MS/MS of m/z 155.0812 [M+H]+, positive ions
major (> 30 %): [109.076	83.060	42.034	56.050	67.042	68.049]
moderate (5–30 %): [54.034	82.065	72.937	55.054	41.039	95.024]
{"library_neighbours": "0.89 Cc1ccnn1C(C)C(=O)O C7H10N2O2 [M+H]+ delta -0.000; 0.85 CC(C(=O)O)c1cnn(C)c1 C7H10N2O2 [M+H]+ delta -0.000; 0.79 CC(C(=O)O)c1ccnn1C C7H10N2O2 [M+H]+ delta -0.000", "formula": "C7H10N2O2", "precursor_ion": "C7H11N2O2+", "fragments": "109.076 C6H9N2+; 83.060 C4H7N2+; 41.039 C3H5+", "smiles": "Cc1cnn(C(C)C(=O)O)c1", "instrument": "Orbitrap ID-X", "collision_energy": "NCE 60%"}
